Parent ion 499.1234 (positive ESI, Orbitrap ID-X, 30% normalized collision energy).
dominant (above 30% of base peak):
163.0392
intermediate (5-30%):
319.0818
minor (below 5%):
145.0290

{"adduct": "[M+H-H2O]+", "candidate_formulas": "C25H24O12 (-0.2 ppm), C20H18F6N8S (-2.4 ppm), C20H32ClF2N2O3PS2 (+3.6 ppm), C17H16F4N10O5 (+5.0 ppm); 287 CHNOPSFCl formulas within 5 ppm", "formula": "C25H24O12", "fragments": "319.0818 C16H15O7+, 163.0392 C9H7O3+", "diagnostic_ions": "163.0392 = caffeoyl acylium", "smiles": "O=C(C=Cc1ccc(O)c(O)c1)OC1CC(O)(C(=O)O)CC(OC(=O)C=Cc2ccc(O)c(O)c2)C1O", "name": "Dicaffeoylquinic acid", "reported_from": "Ipomoea batatas, Solidago canadensis and 45 more"}
